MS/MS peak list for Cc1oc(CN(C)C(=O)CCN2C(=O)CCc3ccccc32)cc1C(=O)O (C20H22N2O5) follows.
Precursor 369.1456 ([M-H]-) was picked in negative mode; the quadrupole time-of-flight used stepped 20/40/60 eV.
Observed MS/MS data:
**strong (over 30%)** 112.0399 [C5H6NO2-] 146.0610 [C9H8NO-] 369.1457 [C20H21N2O5-]
**medium (5 to 30%)** 144.0453 [C9H6NO-] 178.0868 [C10H12NO2-]
**weak (up to 5%)** 128.0501 [C9H6N-] 131.0371 325.1566 [C19H21N2O3-]
